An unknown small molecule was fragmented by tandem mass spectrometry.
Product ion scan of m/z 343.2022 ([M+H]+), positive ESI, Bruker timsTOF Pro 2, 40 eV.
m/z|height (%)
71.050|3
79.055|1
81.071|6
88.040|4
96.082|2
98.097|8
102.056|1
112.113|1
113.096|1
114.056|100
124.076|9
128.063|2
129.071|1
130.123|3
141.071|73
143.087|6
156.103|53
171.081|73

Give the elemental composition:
C20H26N2O3
Annotated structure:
COc1ccc2ccccc2c1CNC(=O)N1CCC(OC)CC1C
